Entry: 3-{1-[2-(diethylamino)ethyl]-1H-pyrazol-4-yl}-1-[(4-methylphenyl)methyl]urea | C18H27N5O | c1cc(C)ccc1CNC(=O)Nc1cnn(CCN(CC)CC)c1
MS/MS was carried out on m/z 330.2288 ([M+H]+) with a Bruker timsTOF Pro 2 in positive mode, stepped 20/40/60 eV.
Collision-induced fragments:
72.081 128
100.113 999
105.070 21
209.140 67
330.230 650
Ion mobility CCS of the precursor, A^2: 191.7
